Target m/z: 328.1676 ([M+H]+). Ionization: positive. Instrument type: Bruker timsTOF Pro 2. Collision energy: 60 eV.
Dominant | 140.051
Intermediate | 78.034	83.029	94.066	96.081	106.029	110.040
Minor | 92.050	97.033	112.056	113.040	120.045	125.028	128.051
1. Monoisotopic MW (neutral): 327.1594
2. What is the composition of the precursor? C15H23FN3O4+
3. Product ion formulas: 140.051 C7H7FNO+, 106.029 C6H4NO+, 78.034 C5H4N+
4. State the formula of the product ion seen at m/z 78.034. C5H4N+
5. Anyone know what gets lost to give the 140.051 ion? C8H16N2O3
6. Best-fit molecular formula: C15H22FN3O4
7. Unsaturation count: 6
8. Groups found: alcohol, methoxy, urea, pyridine, pyrrolidine, aryl fluoride
9. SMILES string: COc1ccnc(CNC(=O)N2CC(OC)CC2(C)CO)c1F
10. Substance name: N-[(3-fluoro-4-methoxypyridin-2-yl)methyl]-2-(hydroxymethyl)-4-methoxy-2-methylpyrrolidine-1-carboxamide
